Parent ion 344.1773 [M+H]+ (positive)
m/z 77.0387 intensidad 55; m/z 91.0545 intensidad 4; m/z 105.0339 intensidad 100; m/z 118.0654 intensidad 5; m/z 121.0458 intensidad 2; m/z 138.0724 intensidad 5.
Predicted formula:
C19H22FN3O2
Substructure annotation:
amide, tertiary amine, benzene ring, aryl fluoride
Assigned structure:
CN(C)C(CNC(=O)CNC(=O)c1ccccc1)c1cccc(F)c1
Instrument:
Bruker timsTOF Pro 2
CE:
60 eV
Collision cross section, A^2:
179.8
